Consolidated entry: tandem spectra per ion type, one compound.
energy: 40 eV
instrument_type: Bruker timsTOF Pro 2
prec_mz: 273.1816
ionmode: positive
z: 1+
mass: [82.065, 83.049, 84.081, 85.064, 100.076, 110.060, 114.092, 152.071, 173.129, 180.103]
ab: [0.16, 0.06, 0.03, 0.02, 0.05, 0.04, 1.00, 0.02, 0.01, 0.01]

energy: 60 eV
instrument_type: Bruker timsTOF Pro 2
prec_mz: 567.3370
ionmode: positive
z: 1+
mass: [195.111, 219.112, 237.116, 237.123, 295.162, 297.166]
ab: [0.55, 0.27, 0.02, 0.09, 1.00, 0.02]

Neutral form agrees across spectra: 272.1743 from 273.1816 as [M+H]+; 272.1739 from 567.3370 as [2M+Na]+.
- Which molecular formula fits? C13H24N2O4
- Top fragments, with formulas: from the [M+H]+ precursor, 114.092 C6H12NO+; 110.060 C6H8NO+; 100.076 C5H10NO+; 83.049 C5H7O+; 82.065 C5H8N+
- Putative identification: 1-(3-hydroxy-3-methylbutanoyl)-2-(methoxymethyl)-N-methylpyrrolidine-2-carboxamide
- Top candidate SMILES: CNC(=O)C1(COC)CCCN1C(=O)CC(C)(C)O
